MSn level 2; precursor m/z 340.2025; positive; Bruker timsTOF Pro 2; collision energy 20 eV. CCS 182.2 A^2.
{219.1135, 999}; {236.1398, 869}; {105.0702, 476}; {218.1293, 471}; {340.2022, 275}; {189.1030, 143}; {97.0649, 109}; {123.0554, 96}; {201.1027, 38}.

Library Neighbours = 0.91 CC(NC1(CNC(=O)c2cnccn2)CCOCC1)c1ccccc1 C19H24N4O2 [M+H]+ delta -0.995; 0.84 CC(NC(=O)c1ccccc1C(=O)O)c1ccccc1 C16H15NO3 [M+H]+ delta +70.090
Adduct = [M+H]+
Candidate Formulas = C20H25N3O2 (+1.6 ppm), C12H30ClN7S (-5.8 ppm), C15H31FNO4P (-6.6 ppm); 29 CHNOPSFCl formulas within 10 ppm
Formula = C20H25N3O2
Fragments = 236.1398 C12H18N3O2+, 219.1135 C12H15N2O2+, 218.1293 C12H16N3O+, 189.1030 C11H13N2O+, 105.0702 C8H9+
Name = N-({4-[(1-phenylethyl)amino]oxan-4-yl}methyl)pyridine-2-carboxamide
Smiles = CC(NC1(CNC(=O)c2ccccn2)CCOCC1)c1ccccc1
